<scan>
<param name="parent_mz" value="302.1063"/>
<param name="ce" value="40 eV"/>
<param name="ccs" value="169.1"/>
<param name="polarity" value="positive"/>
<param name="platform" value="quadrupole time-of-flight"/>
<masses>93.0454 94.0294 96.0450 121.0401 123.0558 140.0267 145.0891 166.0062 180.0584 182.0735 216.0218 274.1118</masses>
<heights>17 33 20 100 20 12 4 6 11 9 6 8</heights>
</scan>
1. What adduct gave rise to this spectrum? [M+H]+
2. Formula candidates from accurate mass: C13H17ClFN3O2 (-1.0 ppm), C11H13F2N5O3 (+1.3 ppm), C16H16ClN3O (+2.8 ppm), C8H20ClN5O3S (+4.9 ppm), C8H17F2N5O3S (-9.9 ppm); 36 CHNOPSFCl formulas within 10 ppm
3. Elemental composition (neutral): C16H16ClN3O
4. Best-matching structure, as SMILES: Cc1ncncc1C(=O)N1CCCCc2ccc(Cl)cc21
